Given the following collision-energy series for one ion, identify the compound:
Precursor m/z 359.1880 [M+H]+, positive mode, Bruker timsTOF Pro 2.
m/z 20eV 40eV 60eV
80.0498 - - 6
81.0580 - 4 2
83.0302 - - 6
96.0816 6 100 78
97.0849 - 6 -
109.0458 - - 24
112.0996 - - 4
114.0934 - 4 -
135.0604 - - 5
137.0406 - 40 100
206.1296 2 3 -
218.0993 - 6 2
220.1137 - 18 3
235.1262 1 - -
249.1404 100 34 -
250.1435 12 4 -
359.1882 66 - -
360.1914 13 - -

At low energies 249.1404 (C14H18FN2O+) dominates the spectrum; 137.0406 (C8H6FO+) does so at high energies.
1. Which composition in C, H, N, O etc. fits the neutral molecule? C19H23FN4O2
2. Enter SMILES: C1CCC(NC(=O)c2cc(C)ccc2F)CN1Cc1noc(C2CC2)n1
